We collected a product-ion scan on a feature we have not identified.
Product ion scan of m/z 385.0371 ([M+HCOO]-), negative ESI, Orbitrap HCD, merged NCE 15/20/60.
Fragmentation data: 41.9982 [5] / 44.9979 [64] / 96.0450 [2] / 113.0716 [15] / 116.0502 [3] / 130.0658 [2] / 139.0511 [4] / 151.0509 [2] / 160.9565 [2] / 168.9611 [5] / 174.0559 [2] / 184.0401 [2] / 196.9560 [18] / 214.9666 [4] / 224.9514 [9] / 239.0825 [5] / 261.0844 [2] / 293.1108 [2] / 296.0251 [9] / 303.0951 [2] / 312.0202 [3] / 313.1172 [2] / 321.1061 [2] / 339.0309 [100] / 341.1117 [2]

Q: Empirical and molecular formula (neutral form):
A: C15H14Cl2N2O3
Q: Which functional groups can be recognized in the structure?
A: amide, benzene ring, pyrrolidine, furan, aryl chloride
Q: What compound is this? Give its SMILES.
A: NC(=O)C1CCCN1C(=O)Cc1coc2c(Cl)c(Cl)ccc12
Q: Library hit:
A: (2S)-1-[2-(6,7-dichloro-1-benzofuran-3-yl)acetyl]pyrrolidine-2-carboxamide
